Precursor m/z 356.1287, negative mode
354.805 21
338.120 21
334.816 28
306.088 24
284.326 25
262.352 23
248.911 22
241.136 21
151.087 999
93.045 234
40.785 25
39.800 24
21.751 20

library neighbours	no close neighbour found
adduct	[M-H]-
formula	C15H23N3O5S
precursor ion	C15H22N3O5S-
groups	carboxylic acid; sulfonamide; pyrrolidine; pyrazole
smiles	CCC1C(C(=O)O)CCN1S(=O)(=O)c1cnn(C2CCOCC2)c1
name	2-ethyl-1-{[1-(oxan-4-yl)-1H-pyrazol-4-yl]sulfonyl}pyrrolidine-3-carboxylic acid
instrument	Bruker timsTOF Pro 2
collision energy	60 eV
ccs	186.5
